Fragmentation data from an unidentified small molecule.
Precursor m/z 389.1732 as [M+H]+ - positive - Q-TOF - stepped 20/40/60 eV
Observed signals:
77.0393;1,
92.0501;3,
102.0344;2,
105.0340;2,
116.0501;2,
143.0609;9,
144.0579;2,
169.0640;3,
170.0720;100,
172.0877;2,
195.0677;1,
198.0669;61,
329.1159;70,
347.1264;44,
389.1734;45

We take [M+H]+, so the intact neutral weighs 389.1732 - 1.0073 = 388.1659 Da.
Only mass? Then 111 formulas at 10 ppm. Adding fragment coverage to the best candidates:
C19H25N4O3P -1.3 ppm, 62%
C20H25ClN4O2 -1.8 ppm, 62%
C12H22FN10O2P +2.7 ppm, 80%
C21H20N6O2 +3.0 ppm, 99%
Since C21H20N6O2 explains more fragment intensity than any rival, it was chosen (+3.0 ppm, RDBE 15).
Product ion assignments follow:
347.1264 C18H15N6O2+, loss of propene (C3H6)
329.1159 C18H13N6O+, loss of C3H8O
198.0669 C11H8N3O+, loss of C10H13N3O
170.0720 C10H8N3+, loss of C11H13N3O2
143.0609 C9H7N2+, loss of C12H14N4O2
Q: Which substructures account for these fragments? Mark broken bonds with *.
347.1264 *n1nc(-c2ccco2)cc1NC(=O)c1cccc(Nc2ncccn2)c1
198.0669 *C(=O)c1cccc(Nc2ncccn2)c1
170.0720 *c1cccc(Nc2ncccn2)c1
Annotated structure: N-[3-(furan-2-yl)-1-(propan-2-yl)-1H-pyrazol-5-yl]-3-[(pyrimidin-2-yl)amino]benzamide (C21H20N6O2), CC(C)n1nc(-c2ccco2)cc1NC(=O)c1cccc(Nc2ncccn2)c1
